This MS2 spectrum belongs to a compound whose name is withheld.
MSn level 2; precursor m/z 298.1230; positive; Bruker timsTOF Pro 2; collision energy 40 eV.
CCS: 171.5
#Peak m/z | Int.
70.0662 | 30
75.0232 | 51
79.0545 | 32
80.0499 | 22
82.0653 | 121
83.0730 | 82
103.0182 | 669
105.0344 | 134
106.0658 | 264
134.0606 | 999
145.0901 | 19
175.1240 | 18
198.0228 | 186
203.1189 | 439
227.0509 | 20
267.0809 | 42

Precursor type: [M+H]+. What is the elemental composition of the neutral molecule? C13H19N3O3S. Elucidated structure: CNC(=O)c1ccc(S(=O)(=O)N2CCC(CN)C2)cc1.
